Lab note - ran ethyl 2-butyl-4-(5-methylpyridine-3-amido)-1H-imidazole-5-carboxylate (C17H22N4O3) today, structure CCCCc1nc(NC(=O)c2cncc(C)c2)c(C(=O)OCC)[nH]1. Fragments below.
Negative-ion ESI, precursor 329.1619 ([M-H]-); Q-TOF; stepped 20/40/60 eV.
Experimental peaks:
160.052/0.158 <C8H6N3O->;211.062/0.040 <C11H7N4O->
240.065/0.183;253.072/0.027 <C13H9N4O2->
283.121/1.000 <C15H15N4O2->;329.161/0.134 <C17H21N4O3->
